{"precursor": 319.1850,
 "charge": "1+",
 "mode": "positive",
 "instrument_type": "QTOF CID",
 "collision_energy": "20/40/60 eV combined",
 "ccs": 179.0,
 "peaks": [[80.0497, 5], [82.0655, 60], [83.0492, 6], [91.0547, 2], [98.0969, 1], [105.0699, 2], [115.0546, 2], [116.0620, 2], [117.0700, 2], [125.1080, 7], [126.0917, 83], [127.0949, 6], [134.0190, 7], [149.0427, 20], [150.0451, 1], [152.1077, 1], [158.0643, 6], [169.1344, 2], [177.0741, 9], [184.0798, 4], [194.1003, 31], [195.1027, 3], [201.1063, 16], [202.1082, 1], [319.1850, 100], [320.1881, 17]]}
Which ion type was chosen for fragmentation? [M+H]+. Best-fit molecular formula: C18H26N2OS. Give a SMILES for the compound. CC1SCCN(C(=O)CC2CCNCC2)C1c1ccccc1. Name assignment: 1-(2-methyl-3-phenylthiomorpholin-4-yl)-2-(piperidin-4-yl)ethan-1-one.
